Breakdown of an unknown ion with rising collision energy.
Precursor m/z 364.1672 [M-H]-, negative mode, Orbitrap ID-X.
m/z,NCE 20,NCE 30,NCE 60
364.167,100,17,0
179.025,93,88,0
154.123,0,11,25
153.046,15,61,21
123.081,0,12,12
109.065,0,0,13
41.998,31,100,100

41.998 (CNO-) becomes the base peak at high energy, while 364.167 (C18H23FN3O4-) holds that role at low energy.
FRAGMENTS	109.065 C7H9O-; 41.998 CNO-
FORMULA	C18H24FN3O4
SMILES	NC(=O)c1cc(NC(=O)N2CCOCC2C2CCCCC2O)ccc1F
